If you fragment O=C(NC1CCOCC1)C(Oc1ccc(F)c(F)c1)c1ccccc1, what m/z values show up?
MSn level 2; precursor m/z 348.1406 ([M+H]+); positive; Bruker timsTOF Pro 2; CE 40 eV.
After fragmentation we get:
strong (>30%): 190.123 91.054 146.097 83.049 106.065
medium (5-30%): 100.077 118.066 136.076 120.081
weak (<5%): 160.111 145.065 85.065 117.069 105.069 218.118 115.054 118.042 151.056 82.064
